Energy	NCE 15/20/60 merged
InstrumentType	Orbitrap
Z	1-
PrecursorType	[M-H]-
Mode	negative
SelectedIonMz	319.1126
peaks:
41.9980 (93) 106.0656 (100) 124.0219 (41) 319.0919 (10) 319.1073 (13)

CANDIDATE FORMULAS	C16H20N2O3S (+1.3 ppm), C11H15F3N6O2 (-3.1 ppm), C17H13FN6 (+4.1 ppm); 29 CHNOPSFCl formulas within 5 ppm
FORMULA	C16H20N2O3S
FRAGMENTS	106.0656 C7H8N-; 41.9980 CNO-
SMILES	C(NC(=O)Nc1ccccc1C)C(OCCO)c1cccs1
